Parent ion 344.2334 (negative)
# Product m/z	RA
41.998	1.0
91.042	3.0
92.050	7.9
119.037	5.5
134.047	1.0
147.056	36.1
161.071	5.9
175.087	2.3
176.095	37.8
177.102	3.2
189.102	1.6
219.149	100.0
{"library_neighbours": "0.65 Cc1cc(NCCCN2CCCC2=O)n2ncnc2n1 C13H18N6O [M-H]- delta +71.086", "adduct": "[M-H]-", "neutral_mass": "345.2416", "formula": "C20H31N3O2", "precursor_ion": "C20H30N3O2-", "fragments": "219.149 C13H19N2O-; 177.102 C10H13N2O-; 176.095 C10H12N2O-; 161.071 C9H9N2O-; 147.056 C8H7N2O-; 119.037 C7H5NO-; 92.050 C6H6N-; 91.042 C6H5N-", "smiles": "CCCN(CCC)C(=O)c1ccc(NC(=O)NC2CCCCC2)cc1", "instrument": "Orbitrap ID-X", "collision_energy": "NCE 60"}
